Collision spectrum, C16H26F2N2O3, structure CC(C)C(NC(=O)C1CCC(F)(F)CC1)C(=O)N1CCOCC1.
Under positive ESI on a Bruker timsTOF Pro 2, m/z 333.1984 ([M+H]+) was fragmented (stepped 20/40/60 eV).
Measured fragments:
|peak_mz|relative abundance|assignment|
|---:|---:|---:|
|70.066|3|C4H8N+|
|72.081|25|C4H10N+|
|77.039|3||
|79.055|9||
|88.076|100|C4H10NO+|
|99.061|34|C6H8F+|
|119.067|12|C6H9F2+|
|147.062|4|C7H9F2O+|
|198.129|7|C11H17FNO+|
|218.135|50|C11H18F2NO+|
|246.130|25|C12H18F2NO2+|
CCS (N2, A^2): 179.2
